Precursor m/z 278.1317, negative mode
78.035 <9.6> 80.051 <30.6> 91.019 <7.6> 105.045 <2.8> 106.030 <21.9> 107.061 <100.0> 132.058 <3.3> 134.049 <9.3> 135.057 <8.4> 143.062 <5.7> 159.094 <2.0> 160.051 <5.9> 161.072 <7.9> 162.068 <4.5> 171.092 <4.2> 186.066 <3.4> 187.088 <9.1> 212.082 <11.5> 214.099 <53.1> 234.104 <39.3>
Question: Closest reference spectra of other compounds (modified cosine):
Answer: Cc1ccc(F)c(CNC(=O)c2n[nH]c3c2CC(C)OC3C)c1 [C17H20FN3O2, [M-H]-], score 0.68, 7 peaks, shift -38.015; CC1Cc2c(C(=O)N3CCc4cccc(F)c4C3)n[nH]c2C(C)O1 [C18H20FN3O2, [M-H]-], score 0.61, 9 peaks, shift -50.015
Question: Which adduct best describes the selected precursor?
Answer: [M-H]-
Question: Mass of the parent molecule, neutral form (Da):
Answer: 279.1383
Question: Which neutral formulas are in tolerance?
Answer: C15H22NO2P (+0.6 ppm), C14H18FN3O2 (+2.4 ppm), C14H21N3OS (-5.6 ppm); 14 CHNOPSFCl formulas within 10 ppm
Question: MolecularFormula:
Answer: C14H18FN3O2
Question: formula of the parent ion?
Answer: C14H17FN3O2-
Question: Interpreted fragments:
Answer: 234.104 C12H13FN3O-; 214.099 C12H12N3O-; 212.082 C12H10N3O-; 135.057 C7H7N2O-; 107.061 C6H7N2-; 106.030 C6H4NO-; 80.051 C5H6N-; 78.035 C5H4N-
Question: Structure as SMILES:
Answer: CC1Cc2c(C(=O)N3CCC=C(F)C3)n[nH]c2C(C)O1
Question: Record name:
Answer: rac-1-[(5R,7S)-5,7-dimethyl-1H,4H,5H,7H-pyrano[3,4-c]pyrazole-3-carbonyl]-5-fluoro-1,2,3,6-tetrahydropyridine
Question: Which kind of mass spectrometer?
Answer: Bruker timsTOF Pro 2
Question: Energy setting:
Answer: 40 eV
Question: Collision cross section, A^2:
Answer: 167.4
